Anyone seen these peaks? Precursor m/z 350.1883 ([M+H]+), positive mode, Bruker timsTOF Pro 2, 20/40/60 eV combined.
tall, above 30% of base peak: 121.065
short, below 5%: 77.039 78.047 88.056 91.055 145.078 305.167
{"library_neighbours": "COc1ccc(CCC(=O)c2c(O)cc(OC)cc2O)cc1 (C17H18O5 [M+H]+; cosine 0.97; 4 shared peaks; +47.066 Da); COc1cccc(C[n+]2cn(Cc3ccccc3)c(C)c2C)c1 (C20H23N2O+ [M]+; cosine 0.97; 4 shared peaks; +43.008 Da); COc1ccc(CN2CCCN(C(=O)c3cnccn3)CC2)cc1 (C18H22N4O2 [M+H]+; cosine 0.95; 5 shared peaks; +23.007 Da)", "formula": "C18H24FN3O3", "groups": "amide; methoxy; tertiary amine; benzene ring; pyrrolidine", "name": "(2S,4R)-1-({cyclopropyl[(4-methoxyphenyl)methyl]carbamoyl}methyl)-4-fluoropyrrolidine-2-carboxamide", "smiles": "COc1ccc(CN(C(=O)CN2CC(F)CC2C(N)=O)C2CC2)cc1"}
